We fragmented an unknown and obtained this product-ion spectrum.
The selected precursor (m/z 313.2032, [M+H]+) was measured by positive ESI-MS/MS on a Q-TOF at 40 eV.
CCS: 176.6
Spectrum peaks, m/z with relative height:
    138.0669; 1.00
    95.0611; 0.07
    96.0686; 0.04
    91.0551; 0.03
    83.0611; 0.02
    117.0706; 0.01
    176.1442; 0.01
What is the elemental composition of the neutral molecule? C18H24N4O
Notes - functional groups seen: urea, benzene ring, pyrrolidine, imidazole
Best-matching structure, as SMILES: c1cccc(CC2(C)CCCN2C(=O)NCc2cncn2C)c1
